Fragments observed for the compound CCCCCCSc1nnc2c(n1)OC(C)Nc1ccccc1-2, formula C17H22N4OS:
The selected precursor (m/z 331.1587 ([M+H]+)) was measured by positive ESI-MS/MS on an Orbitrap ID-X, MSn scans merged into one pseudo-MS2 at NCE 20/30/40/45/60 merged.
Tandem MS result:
77.0384 163; 91.0541 230; 129.0571 165; 146.0598 999; 173.0709 135; 229.0542 343; 313.1481 593; 331.1586 914
